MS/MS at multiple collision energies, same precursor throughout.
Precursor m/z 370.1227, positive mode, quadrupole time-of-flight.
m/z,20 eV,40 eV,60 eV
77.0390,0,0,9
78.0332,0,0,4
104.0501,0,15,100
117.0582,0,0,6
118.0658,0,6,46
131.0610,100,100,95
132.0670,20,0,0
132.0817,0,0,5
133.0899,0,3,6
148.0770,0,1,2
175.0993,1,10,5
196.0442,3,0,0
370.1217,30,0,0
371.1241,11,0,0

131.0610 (C8H7N2+) is most intense at low collision energy but is overtaken by 104.0501 (C7H6N+) at high collision energy.
1. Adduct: [M+H]+
2. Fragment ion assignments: 131.0610 C8H7N2+; 118.0658 C8H8N+; 104.0501 C7H6N+
3. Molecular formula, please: C19H19N3O3S
4. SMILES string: CC(=O)N1c2ccc(S(=O)(=O)Nc3ccc4[nH]ccc4c3)cc2CC1C
